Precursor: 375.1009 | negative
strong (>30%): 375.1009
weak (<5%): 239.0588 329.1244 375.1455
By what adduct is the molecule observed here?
[M-H]-
Identify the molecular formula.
C18H20N2O5S
Give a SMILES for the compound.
O=C(Nc1ccc(S(=O)(=O)N(CC)CC)cc1)c1ccc2c(c1)OCO2
Which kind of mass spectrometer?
Orbitrap ID-X
Energy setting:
NCE 20
